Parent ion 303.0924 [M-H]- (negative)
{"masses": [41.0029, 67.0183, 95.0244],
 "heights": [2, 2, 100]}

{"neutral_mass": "304.0994", "formula": "C14H16N4O2S", "fragments": "95.0244 C4H3N2O-", "smiles": "O=C(Nc1cccs1)N1CCCC(Oc2cccnn2)C1", "instrument": "Orbitrap ID-X", "collision_energy": "NCE 60%"}
